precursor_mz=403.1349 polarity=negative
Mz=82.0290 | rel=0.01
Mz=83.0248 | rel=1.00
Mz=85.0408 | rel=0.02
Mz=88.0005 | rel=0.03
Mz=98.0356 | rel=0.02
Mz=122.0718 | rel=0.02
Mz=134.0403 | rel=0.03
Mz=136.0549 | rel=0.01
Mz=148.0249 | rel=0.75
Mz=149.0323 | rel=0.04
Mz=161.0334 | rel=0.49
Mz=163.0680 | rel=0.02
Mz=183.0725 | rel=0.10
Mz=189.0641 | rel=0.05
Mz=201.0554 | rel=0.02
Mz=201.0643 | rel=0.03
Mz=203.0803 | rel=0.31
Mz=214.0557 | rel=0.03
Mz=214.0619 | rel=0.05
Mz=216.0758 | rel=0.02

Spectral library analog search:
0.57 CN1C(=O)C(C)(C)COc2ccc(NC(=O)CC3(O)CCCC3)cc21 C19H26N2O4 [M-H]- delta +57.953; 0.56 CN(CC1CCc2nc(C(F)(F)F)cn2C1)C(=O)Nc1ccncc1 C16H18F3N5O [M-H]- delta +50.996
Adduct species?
[M+HCOO]-
Molecular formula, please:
C14H17F3N6O2
Calculated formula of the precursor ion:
C15H18F3N6O4-
Can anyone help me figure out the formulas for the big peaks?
203.0803 C9H10F3N2-; 189.0641 C8H8F3N2-; 183.0725 C9H9F2N2-; 161.0334 C6H4F3N2-; 83.0248 C3H3N2O-
Count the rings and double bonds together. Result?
8
What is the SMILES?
n1oc(C)nc1CNC(=O)NCC1CCc2nc(C(F)(F)F)cn2C1
Instrument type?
Bruker timsTOF Pro 2
Collision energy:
60 eV
Collision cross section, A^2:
188.9
